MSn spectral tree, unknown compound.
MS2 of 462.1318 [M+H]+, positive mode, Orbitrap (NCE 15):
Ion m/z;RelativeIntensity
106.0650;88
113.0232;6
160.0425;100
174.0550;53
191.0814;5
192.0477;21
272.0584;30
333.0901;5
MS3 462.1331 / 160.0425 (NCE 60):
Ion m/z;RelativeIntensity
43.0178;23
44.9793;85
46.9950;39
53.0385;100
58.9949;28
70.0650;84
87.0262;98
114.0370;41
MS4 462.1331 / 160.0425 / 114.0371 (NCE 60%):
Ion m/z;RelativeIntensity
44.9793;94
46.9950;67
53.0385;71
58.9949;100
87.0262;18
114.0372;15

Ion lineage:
C21H24N3O7S+, minus C15H14N2O5 gives C6H10NO2S+, minus CH2O2 gives C5H8NS+
{"formula": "C21H23N3O7S", "name": "Lenampicillin", "smiles": "N(C(=O)C(N)c1ccccc1)C1C(=O)N2C1SC(C)(C)C2C(=O)OCc1oc(=O)oc1C"}
